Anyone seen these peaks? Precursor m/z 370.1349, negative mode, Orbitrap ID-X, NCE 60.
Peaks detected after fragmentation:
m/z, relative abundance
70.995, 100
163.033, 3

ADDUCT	[M-H]-
FORMULA	C18H21N5O2S
PRECURSOR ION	C18H20N5O2S-
SMILES	C1(Cn2cc(NC(=O)c3sc(-n4cccc4)nc3C)cn2)CCCCO1
